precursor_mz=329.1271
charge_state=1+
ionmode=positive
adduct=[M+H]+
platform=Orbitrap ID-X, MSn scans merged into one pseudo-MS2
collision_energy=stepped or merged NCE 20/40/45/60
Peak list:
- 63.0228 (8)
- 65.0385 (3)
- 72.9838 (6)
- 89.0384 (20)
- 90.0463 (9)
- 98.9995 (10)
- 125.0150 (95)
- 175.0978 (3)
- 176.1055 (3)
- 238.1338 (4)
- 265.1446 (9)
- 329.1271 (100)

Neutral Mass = 328.1203
Formula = C16H17ClN6
Fragments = 125.0150 C7H6Cl+; 90.0463 C7H6+; 89.0384 C7H5+
Diagnostic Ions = 125.0150 = chlorobenzyl
Groups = benzene ring, piperidine, pyrimidine, aryl chloride
Smiles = c1ccc(Cn2nnc3c(N4CCCCC4)ncnc32)c(Cl)c1
